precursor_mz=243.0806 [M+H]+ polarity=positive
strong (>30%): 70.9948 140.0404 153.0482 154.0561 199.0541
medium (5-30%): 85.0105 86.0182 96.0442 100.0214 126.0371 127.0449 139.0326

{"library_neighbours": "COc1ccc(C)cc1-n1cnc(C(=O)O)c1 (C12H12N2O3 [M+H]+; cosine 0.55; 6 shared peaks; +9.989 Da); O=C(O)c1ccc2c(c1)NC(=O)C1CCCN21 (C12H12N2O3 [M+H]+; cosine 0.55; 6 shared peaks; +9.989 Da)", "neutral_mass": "242.0725", "formula": "C10H14N2O3S", "precursor_ion": "C10H15N2O3S+", "name": "2-[4-methyl-2-(morpholin-4-yl)-1,3-thiazol-5-yl]acetic acid", "smiles": "Cc1nc(N2CCOCC2)sc1CC(=O)O", "instrument": "Orbitrap ID-X", "collision_energy": "60% (normalized)"}
